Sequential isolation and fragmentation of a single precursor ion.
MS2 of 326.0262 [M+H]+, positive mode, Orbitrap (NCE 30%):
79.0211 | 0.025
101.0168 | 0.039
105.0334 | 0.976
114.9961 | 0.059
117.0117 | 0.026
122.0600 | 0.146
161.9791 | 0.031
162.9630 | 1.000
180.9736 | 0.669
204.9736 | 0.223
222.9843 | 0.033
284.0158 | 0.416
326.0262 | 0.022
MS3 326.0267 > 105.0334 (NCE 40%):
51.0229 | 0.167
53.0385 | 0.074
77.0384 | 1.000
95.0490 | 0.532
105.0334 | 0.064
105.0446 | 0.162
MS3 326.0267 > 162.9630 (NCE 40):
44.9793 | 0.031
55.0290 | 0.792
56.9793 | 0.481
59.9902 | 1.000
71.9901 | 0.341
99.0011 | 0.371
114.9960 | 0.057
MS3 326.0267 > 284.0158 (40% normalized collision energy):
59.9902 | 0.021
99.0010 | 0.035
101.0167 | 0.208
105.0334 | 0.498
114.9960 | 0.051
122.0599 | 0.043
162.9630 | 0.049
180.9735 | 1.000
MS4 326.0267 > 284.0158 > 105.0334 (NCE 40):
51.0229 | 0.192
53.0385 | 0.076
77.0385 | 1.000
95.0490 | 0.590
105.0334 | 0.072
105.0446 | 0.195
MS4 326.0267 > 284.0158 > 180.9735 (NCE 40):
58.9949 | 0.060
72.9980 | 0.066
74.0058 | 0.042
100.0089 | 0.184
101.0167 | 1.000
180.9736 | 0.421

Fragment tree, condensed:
C12H12N3O4S2+ -(C5H7N3O3S2)-> C7H5O+
C12H12N3O4S2+ -(C9H9NO2)-> C3H3N2O2S2+
C12H12N3O4S2+ -(C2H2O)-> C10H10N3O3S2+ -(C3H5N3O2S2)-> C7H5O+
Question: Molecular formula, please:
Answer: C12H11N3O4S2
Question: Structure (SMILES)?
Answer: CC(=O)Nc1ncc(S(=O)(=O)NC(=O)c2ccccc2)s1
